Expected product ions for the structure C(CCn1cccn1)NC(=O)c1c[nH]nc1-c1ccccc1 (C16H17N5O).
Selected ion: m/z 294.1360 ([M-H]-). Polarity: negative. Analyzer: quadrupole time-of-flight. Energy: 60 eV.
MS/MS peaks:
| m/z | rel. int. |
|---|---|
| 184.053 | 51 |
| 168.057 | 82 |
| 143.061 | 999 |
| 115.057 | 301 |
| 114.048 | 260 |
| 67.029 | 31 |
CCS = 185.7
